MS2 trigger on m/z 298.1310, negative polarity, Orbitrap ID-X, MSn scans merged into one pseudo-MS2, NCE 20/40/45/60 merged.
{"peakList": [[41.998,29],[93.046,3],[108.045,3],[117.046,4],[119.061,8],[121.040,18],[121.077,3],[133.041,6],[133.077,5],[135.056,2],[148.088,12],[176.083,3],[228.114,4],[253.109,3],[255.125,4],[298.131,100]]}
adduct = [M-H]-
formula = C15H17N5O2
fragments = 255.125 C14H15N4O-; 148.088 C8H10N3-; 133.077 C8H9N2-; 133.041 C7H5N2O-; 121.040 C6H5N2O-; 119.061 C7H7N2-; 117.046 C7H5N2-; 41.998 CNO-
diagnostic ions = 41.998 = cyanate
smiles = NC(=O)c1ccc(C(=O)N2CCCC(c3ncc[nH]3)C2)cn1
